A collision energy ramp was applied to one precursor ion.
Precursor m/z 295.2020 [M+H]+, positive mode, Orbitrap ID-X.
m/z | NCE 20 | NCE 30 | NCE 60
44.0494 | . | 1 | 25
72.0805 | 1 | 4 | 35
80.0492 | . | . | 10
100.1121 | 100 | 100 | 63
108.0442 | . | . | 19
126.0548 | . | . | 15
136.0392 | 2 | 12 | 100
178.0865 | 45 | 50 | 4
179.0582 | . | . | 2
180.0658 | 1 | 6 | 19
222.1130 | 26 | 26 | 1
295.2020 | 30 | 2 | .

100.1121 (C6H14N+) is most intense at low collision energy but is overtaken by 136.0392 (C7H6NO2+) at high collision energy.
1. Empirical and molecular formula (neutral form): C16H26N2O3
2. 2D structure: CCCOc1ccc(C(=O)OCCN(CC)CC)cc1N
3. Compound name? proparacaine
